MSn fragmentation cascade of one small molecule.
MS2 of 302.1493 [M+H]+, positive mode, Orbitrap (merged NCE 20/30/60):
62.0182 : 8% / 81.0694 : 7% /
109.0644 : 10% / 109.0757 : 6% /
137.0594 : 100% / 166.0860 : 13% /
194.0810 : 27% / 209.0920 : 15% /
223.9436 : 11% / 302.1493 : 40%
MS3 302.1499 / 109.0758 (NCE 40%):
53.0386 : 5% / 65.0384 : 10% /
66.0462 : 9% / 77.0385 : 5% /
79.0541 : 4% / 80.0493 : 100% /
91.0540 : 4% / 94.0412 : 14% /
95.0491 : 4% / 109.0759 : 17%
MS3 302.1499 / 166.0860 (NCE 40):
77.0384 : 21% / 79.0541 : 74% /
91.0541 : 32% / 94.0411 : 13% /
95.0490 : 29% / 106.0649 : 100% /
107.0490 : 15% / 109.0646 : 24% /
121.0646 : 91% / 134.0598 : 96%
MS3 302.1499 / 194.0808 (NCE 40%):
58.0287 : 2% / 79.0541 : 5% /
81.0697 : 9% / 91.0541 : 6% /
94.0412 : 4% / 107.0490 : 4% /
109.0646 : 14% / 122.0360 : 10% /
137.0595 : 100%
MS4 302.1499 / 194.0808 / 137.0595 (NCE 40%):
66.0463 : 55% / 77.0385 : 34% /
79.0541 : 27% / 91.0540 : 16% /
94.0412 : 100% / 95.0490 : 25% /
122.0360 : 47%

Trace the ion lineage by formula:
C16H20N3O3+, minus C10H11NO3 gives C6H9N2+
C16H20N3O3+, minus C7H8N2O gives C9H12NO2+
C16H20N3O3+, minus C6H8N2 gives C10H12NO3+, minus C2H3NO gives C8H9O2+
What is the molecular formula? C16H19N3O3. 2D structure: C(Oc1c(CNCc2cccnc2)cccc1OC)C(N)=O.
